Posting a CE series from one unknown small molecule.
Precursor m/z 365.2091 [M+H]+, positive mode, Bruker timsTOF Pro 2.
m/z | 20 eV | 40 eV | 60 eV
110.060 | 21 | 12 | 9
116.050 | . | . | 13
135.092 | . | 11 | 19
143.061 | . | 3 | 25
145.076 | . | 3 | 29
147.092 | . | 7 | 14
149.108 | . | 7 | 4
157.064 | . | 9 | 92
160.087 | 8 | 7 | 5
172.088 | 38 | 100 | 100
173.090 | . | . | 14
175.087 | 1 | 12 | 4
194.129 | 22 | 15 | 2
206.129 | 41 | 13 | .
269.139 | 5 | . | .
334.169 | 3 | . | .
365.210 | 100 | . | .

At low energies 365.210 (C20H25N6O+) dominates the spectrum; 172.088 (C10H10N3+) does so at high energies.
Elemental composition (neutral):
C20H24N6O
Exam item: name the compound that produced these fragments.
(4S,5R)-5-(1,5-dimethyl-1H-pyrazol-4-yl)-1-methyl-4-{[(8-methylquinazolin-4-yl)amino]methyl}pyrrolidin-2-one
Enter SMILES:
Cc1cccc2c(NCC3CC(=O)N(C)C3c3cnn(C)c3C)ncnc12
